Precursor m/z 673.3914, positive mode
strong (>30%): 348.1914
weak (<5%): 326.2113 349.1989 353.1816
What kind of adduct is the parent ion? [2M+Na]+. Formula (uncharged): C17H23N7. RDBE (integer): 10. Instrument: Bruker timsTOF Pro 2. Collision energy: 20 eV. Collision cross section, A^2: 252.2.
